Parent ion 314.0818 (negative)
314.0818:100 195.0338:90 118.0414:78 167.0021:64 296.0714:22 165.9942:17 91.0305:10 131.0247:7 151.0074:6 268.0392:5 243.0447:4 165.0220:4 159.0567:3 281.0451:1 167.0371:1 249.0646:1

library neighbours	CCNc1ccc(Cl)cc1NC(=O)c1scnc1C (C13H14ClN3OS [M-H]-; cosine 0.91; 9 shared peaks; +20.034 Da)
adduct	[M-H]-
candidate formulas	C15H14ClN5O (+1.2 ppm), C15H16F3NOS (-4.4 ppm), C14H18ClNO5 (+5.5 ppm), C16H9N7O (+7.0 ppm), C10H20ClFN3O3P (-7.6 ppm); 57 CHNOPSFCl formulas within 10 ppm
formula	C15H14ClN5O
fragments	296.0714 C15H11ClN5-; 195.0338 C9H8ClN2O-; 167.0021 C7H4ClN2O-; 131.0247 C7H3N2O-; 118.0414 C6H4N3-
smiles	CCNc1ccc(Cl)cc1NC(=O)c1ccc2nncn2c1
instrument	Bruker timsTOF Pro 2
collision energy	stepped 20/40/60 eV
ccs	175.1
